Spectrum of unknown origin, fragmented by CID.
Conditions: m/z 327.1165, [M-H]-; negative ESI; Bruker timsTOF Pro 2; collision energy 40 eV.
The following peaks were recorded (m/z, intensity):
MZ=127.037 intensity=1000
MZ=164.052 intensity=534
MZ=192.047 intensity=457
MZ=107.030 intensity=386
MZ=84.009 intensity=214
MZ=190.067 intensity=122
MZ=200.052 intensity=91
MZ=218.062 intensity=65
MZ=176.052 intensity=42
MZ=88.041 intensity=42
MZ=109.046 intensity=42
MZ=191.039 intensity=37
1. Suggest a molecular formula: C15H18F2N2O4
2. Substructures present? carboxylic acid; amide; alcohol; tertiary amine; benzene ring; pyrrolidine; aryl fluoride
3. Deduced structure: C1C(N(C)CC(=O)O)C(O)CN1C(=O)c1cc(F)c(C)cc1F
